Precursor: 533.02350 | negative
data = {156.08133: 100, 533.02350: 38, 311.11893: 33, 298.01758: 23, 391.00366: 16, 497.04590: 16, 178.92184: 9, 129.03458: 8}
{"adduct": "[M-H]-", "formula": "C25H18Cl3FN2O4", "smiles": "Cc1cn(C(=O)c2c(-c3c(Cl)cc(Cl)cc3Cl)noc2C(C)(C)F)c2cccc(C=CC(=O)O)c12", "name": "Safusidenib", "instrument": "Orbitrap ID-X", "collision_energy": "NCE 30%"}
